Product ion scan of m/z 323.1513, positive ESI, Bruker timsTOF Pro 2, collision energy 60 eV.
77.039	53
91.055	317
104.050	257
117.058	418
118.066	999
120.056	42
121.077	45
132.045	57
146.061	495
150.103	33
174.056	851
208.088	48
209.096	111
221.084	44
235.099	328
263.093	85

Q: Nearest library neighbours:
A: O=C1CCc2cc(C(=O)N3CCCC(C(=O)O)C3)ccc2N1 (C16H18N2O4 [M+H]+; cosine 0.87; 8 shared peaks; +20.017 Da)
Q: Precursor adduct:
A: [M+H]+
Q: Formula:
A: C18H18N4O2
Q: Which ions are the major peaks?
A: 235.099 C14H11N4+; 174.056 C10H8NO2+; 146.061 C9H8NO+; 118.066 C8H8N+; 117.058 C8H7N+
Q: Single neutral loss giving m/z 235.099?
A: C4H8O2
Q: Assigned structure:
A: O=C1CCc2cc(C(=O)Nc3cnccc3NC3CC3)ccc2N1
